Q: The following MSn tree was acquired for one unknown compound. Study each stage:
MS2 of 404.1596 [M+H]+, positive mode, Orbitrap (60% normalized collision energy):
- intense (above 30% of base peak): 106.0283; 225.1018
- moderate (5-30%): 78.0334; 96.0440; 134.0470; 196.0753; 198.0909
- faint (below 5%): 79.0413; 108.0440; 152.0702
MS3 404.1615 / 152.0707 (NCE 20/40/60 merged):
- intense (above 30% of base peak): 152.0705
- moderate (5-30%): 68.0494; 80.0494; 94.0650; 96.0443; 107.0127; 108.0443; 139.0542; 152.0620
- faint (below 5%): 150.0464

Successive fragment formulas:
C23H22N3O4+, minus C15H12N2O2 gives C8H10NO2+
1. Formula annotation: C23H21N3O4
2. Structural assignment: O=C(NC(Cc1ccccc1)C(=O)Nc1ccc2c(c1)OCCO2)c1cccnc1
